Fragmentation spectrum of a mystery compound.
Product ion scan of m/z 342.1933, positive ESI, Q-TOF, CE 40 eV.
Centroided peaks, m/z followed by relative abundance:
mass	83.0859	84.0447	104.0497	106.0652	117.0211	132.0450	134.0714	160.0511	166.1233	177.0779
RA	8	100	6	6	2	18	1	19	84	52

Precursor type [M+H]+; M(neutral) = 342.1933 - 1.0073 = 341.1860 Da.
formula_candidates=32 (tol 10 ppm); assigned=C18H23N5O2; error=+2.5 ppm; rdbe=10
Fragment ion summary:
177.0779 C8H9N4O+, loss of C10H15NO
166.1233 C10H16NO+, loss of C8H8N4O
160.0511 C8H6N3O+, loss of C10H18N2O
106.0652 C7H8N+, loss of C11H16N4O2
104.0497 C7H6N+, loss of C11H18N4O2
84.0447 C4H6NO+, loss of C14H18N4O
83.0859 C6H11+, loss of C12H13N5O2
Formula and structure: C18H23N5O2; Cn1nnc2cc(C(=O)NC3CC(=O)N(C4CCCCC4)C3)ccc21
